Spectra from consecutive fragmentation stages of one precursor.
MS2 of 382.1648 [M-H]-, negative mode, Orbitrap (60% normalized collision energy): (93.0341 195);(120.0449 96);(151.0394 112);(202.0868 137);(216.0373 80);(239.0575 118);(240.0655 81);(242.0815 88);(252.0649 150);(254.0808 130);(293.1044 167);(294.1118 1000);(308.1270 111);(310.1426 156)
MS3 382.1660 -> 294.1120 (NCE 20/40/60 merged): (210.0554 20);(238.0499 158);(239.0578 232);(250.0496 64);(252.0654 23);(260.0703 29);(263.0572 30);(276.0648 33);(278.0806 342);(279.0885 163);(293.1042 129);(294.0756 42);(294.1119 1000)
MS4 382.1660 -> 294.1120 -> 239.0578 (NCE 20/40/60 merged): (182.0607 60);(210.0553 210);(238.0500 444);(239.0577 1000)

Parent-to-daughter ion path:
C22H24NO5- -(C4H8O2)-> C18H16NO3- -(C4H7)-> C14H9NO3-
- Elemental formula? C22H25NO5
- Identify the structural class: Quinolines and derivatives / Phenylquinolines
- Which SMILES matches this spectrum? COc1ccc(C2(O)c3c(ccc(CC=C(C)C)c3O)NC(=O)C2OC)cc1
- Title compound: peniprequinolone
- Where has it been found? Penicillium simplicissimum, Penicillium janczewskii, among others
